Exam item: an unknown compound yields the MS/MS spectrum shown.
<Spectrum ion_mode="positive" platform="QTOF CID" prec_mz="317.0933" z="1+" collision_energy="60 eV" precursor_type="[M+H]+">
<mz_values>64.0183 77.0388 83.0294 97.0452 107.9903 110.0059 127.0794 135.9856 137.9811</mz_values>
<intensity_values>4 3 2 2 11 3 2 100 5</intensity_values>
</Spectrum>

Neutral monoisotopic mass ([M+H]+): 317.0933 - 1.0073 = 316.0860 Da
Formula: C14H15F3N2OS, +1.0 ppm, RDBE 7 (one of 71 candidates at 10 ppm).
Taking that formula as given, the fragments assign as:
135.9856 C6H2NOS+, loss of C8H14F3N
107.9903 C5H2NS+, loss of C9H14F3NO
64.0183 C4H2N+, loss of C10H14F3NOS
Assigned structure C(=O)(c1sccc1C#N)N1CCC(C(F)(F)F)C(C)(C)C1; molecular formula C14H15F3N2OS.
